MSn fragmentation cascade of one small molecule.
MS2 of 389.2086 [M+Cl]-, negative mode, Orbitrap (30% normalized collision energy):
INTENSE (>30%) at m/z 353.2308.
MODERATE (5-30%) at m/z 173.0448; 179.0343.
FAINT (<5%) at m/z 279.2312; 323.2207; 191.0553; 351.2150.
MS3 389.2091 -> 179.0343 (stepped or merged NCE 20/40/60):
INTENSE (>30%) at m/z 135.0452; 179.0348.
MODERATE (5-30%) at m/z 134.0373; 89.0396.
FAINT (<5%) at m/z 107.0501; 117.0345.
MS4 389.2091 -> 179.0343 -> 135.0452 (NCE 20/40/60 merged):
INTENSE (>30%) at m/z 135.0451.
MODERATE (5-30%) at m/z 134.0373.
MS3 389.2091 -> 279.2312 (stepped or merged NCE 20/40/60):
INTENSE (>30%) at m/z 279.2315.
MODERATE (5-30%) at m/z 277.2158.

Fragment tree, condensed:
C20H34ClO5- -(C2H3ClO3)-> C18H31O2-
formula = C20H34O5
smiles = CC1CCC2(CO)C(C(=O)O)=CCCC2C1(C)CCC(CO)CCO
